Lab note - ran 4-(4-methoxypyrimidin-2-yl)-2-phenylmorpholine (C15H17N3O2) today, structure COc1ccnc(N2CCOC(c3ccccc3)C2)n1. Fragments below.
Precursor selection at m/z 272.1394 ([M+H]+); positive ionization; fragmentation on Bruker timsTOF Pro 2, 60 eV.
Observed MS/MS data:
strong (>30%): 77.039 91.055 103.055 109.040 115.055 128.055 136.051 150.067
medium (5-30%): 81.045 82.029 83.061 93.045 96.056 117.058 118.065 124.051 127.054 130.066 144.076 226.099
